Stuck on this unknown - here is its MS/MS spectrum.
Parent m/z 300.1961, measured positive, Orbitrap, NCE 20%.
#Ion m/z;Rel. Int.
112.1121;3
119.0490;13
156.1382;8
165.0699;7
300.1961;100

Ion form [M+H]+; neutral M computed as 300.1961 - 1.0073 = 299.1888.
For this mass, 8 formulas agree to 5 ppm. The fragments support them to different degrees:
C10H27FN5O2P +0.6 ppm, 58%
C19H25NO2 +1.0 ppm, 78%
C12H25N7S -1.3 ppm, 8%
C9H23F2N7O2 +2.3 ppm, 36%
C16H26FNO3 -2.8 ppm, 36%
The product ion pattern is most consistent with C19H25NO2 (mass error +1.0 ppm, RDBE 8).
Fragment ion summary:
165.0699 C13H9+, loss of C6H17NO2
156.1382 C9H18NO+, loss of C10H8O
Formula C19H25NO2 - structure CC1CCN(CC(O)COc2ccc3ccccc3c2)CC1.
